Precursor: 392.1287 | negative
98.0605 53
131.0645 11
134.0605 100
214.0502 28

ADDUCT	[M+HCOO]-
CANDIDATE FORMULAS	C17H21N3O3S (+0.4 ppm), C16H23ClFNO4 (+1.5 ppm), C9H25N5O5S2 (+2.3 ppm), C10H18FN9O2S (+4.8 ppm), C16H26ClNO3S (-4.9 ppm); 38 CHNOPSFCl formulas within 5 ppm
FORMULA	C17H21N3O3S
PRECURSOR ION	C18H22N3O5S-
FRAGMENTS	134.0605 C8H8NO-; 131.0645 C5H11N2S-; 98.0605 C5H8NO-
SMILES	CCN=C1SC(CC(=O)Nc2ccc(C(C)=O)cc2)C(=O)N1CC
INSTRUMENT	Orbitrap ID-X
COLLISION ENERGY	60% (normalized)
